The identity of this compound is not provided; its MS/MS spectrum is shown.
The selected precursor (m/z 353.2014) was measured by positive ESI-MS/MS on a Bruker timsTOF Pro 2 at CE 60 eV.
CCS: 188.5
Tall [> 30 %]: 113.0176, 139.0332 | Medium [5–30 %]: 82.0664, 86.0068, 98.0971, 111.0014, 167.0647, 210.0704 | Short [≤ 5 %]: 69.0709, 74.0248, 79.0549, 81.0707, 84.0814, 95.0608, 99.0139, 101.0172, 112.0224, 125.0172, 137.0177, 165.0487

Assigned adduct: [M+H]+. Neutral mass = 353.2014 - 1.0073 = 352.1941 Da.
10 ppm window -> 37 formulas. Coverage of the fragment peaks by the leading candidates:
C17H28N4O2S +2.3 ppm, 100%
C16H30ClFN2O3 +3.5 ppm, 93%
C15H30FN2O4P +4.0 ppm, 95%
C15H27F3N4S +9.3 ppm, 97%
C13H24N10S +10.0 ppm, 99%
The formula C17H28N4O2S best accounts for the observed fragments, at +2.3 ppm and RDBE 6.
Interpretation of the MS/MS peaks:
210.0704 C9H12N3OS+, loss of C8H17NO
167.0647 C8H11N2S+, loss of C9H18N2O2
139.0332 C6H7N2S+, loss of C11H22N2O2
113.0176 C4H5N2S+, loss of C13H24N2O2
98.0971 C6H12N+, loss of C11H17N3O2S
The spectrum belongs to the C17H28N4O2S compound CCOC1(C)CCN(C(=O)NC2CCN(c3nccs3)CC2)CC1.
